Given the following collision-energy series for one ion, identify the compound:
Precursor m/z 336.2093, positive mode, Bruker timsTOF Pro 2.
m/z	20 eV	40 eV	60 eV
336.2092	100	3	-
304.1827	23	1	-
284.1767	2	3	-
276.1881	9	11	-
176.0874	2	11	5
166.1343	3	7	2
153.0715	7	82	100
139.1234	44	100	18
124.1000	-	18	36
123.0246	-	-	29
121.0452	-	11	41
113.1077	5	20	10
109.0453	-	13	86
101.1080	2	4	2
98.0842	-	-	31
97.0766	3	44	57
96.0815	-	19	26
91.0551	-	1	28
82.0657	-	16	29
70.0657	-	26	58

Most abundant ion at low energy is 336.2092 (C18H27FN3O2+); at high energy it is 153.0715 (C9H10FO+).
What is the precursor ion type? [M+H]+. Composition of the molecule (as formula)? C18H26FN3O2. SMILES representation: CN1CCN(C2CN(C(=O)C(C)(OC)c3ccccc3F)C2)CC1.
